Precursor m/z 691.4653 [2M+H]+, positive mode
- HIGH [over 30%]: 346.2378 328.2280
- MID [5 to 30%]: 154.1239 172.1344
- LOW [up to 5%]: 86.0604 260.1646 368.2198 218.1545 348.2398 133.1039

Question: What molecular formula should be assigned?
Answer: C21H31NO3
Question: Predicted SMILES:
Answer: CC(C)c1ccc(CCC(=O)N2CCOCC2C2CCCC2O)cc1
Question: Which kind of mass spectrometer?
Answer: Bruker timsTOF Pro 2
Question: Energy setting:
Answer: stepped 20/40/60 eV
Question: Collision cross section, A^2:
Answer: 270.8
